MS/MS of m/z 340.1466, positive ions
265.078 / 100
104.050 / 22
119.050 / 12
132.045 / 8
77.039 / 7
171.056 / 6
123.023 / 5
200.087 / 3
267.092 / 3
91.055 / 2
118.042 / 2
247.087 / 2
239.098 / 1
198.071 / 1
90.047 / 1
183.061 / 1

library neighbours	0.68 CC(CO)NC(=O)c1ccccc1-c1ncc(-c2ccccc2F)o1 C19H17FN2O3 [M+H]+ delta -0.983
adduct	[M+H]+
formula	C19H18FN3O2
fragments	265.078 C16H10FN2O+, 132.045 C8H6NO+, 119.050 C8H7O+
groups	amide, tertiary amine, benzene ring, aryl fluoride
smiles	CN(C)Cc1cccc(C(=O)Nc2cc(-c3ccccc3F)on2)c1
instrument	Bruker timsTOF Pro 2
collision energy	40 eV
ccs	178.2
